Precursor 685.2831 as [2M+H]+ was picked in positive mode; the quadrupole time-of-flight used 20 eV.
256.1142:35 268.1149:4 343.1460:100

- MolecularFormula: C19H19FN2O3
